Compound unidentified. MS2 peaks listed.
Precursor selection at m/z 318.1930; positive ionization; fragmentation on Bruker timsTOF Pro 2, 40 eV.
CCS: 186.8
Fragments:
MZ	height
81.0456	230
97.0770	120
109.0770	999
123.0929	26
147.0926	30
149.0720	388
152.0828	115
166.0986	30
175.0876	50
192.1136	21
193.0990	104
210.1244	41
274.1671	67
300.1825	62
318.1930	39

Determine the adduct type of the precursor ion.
[M+H]+
Q: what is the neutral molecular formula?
C16H23N5O2
What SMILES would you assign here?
CCn1cncc1CNC(=O)c1c2c(nn1C)C(C)OC(C)C2
